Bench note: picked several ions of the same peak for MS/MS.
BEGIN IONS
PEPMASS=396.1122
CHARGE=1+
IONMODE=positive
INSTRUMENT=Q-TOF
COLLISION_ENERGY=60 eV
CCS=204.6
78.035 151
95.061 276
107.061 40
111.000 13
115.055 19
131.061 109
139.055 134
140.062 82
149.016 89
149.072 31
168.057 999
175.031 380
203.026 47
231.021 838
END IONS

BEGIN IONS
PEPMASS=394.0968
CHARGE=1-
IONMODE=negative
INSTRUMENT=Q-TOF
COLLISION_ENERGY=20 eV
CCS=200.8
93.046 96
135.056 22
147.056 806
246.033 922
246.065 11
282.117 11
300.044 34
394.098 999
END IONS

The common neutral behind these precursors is 395.1049 from 396.1122 as [M+H]+; 395.1041 from 394.0968 as [M-H]-.
FORMULA	C21H18ClN3O3
FRAGMENTS	from the [M-H]- precursor, 300.044 C16H11ClNO3-, 246.033 C13H9ClNO2-, 147.056 C8H7N2O-, 93.046 C5H5N2-
SMILES	O=C(CCNC(=O)c1ccc(Oc2cccc(Cl)c2)cc1)Nc1ccccn1
